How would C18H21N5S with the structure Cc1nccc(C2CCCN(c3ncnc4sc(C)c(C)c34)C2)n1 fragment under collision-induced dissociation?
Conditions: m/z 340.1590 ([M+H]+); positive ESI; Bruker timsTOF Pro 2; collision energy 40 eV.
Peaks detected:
mz,intensity,formula
120.082,14,C8H10N+
123.093,6,C7H11N2+
135.093,44,C8H11N2+
145.077,7,C9H9N2+
146.085,33,C9H10N2+
161.108,100,C10H13N2+
163.033,6,C8H7N2S+
180.060,10,C8H10N3S+
192.060,8,C9H10N3S+
206.075,20,C10H12N3S+
218.076,24,C11H12N3S+
246.106,5,C13H16N3S+
254.076,3,
267.083,3,
282.107,7,
340.161,12,C18H22N5S+
Collision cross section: 176.9
